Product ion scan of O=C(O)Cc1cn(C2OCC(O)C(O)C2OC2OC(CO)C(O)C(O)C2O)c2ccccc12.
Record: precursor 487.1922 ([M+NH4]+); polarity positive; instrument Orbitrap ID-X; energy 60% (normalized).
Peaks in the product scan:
abundant, >30%	130.065
less abundant, 5-30%	176.071	172.076	144.081	97.028	85.028	73.028	69.033
